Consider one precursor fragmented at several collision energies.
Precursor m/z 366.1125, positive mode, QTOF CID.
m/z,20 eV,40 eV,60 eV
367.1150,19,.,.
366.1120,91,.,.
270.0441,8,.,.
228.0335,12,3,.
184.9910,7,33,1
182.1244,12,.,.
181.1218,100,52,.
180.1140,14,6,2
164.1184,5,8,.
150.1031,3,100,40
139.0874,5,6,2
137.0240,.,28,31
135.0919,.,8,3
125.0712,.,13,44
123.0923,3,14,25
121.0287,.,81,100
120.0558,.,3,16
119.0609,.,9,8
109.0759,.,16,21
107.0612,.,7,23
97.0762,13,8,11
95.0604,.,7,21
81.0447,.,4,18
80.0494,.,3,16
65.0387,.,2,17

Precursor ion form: [M+H]+. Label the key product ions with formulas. 228.0335 C9H10NO4S+; 184.9910 C7H5O4S+; 180.1140 C9H14N3O+; 150.1031 C8H12N3+; 125.0712 C6H9N2O+; 123.0923 C7H11N2+; 121.0287 C7H5O2+; 120.0558 C6H6N3+. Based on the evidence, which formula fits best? C16H19N3O5S. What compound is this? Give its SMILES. CCn1cc(C2CN(S(=O)(=O)c3ccc4c(c3)OCO4)CCO2)cn1.
